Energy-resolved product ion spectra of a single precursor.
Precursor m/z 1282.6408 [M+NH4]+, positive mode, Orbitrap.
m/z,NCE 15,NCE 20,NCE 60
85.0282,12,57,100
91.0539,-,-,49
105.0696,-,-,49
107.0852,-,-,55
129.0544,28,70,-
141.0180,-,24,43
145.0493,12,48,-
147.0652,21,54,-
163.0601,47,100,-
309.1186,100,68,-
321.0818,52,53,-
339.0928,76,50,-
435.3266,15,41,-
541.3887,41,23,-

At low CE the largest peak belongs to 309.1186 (C12H21O9+); by high CE, 85.0282 (C4H5O2+) is largest.
Question: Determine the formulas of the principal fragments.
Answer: 541.3887 C34H53O5+; 339.0928 C12H19O11+; 321.0818 C12H17O10+; 309.1186 C12H21O9+; 163.0601 C6H11O5+; 147.0652 C6H11O4+; 145.0493 C6H9O4+; 141.0180 C6H5O4+
Question: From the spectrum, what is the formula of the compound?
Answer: C60H96O28
Question: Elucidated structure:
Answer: CC(=O)OC1C(OC(=O)C(C)C)C2(CO)C(CC1(C)C)C1=CCC3C4(C)CCC(OC5OC(C)C(OC6OC(C(=O)O)C(O)C(OC7OC(CO)C(O)C(O)C7OC7OC(CO)C(O)C(O)C7O)C6O)C(O)C5O)C(C)(C)C4CCC3(C)C1(C)C(O)C2O
